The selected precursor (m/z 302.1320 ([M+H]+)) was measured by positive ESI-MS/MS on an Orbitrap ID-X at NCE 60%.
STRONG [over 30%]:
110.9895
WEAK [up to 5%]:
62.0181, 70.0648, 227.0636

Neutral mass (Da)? 301.1249. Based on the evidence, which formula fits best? C16H19N3OS. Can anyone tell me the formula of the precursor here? C16H20N3OS+. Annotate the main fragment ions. 227.0636 C13H11N2S+; 110.9895 C5H3OS+. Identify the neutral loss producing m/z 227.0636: C3H9NO. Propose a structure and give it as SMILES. CN1CCN(c2ccccc2NC(=O)c2cccs2)CC1.
